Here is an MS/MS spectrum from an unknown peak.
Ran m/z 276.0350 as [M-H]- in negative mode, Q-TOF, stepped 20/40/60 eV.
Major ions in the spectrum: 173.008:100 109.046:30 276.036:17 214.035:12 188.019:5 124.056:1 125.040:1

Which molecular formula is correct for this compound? C10H12FNO5S. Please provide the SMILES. Cc1cc(S(=O)(=O)NC(CO)C(=O)O)ccc1F.
